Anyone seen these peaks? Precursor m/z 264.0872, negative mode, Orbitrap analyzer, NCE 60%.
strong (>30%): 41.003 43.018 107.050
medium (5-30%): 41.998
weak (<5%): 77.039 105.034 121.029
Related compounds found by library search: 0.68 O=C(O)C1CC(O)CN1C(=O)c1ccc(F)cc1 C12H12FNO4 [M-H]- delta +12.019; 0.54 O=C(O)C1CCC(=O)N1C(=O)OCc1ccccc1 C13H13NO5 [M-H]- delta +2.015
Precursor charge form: [M-H]-
Candidate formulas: C11H17F2NO2S (-1.2 ppm), C7H16N5O4P (+1.8 ppm), C13H15NO5 (-2.1 ppm), C9H11F4N5 (-2.2 ppm), C14H16FNOS (+3.1 ppm); 7 CHNOPSFCl formulas within 5 ppm
Empirical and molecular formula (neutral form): C13H15NO5
Determine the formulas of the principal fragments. 107.050 C7H7O-; 43.018 C2H3O-; 41.003 C2HO-
Do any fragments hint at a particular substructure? 41.998 = cyanate
What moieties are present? carboxylic acid, carbamate, benzene ring, morpholine
Output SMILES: C1(C(=O)O)CN(C(=O)OCc2ccccc2)CCO1
